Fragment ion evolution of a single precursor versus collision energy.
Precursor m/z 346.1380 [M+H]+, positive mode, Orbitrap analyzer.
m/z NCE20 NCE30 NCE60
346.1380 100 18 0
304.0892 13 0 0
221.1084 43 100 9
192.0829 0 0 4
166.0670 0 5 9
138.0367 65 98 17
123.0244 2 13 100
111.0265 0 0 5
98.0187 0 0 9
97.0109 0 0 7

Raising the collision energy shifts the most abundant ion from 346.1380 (C18H21FN3OS+) to 123.0244 (C7H4FO+).
Fragment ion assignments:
221.1084 C12H14FN2O+; 138.0367 C7H8NS+; 123.0244 C7H4FO+
Formula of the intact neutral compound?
C18H20FN3OS
Top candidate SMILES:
O=C(c1ccc(F)cc1)N1CCN(Cc2nc(C3CC3)cs2)CC1
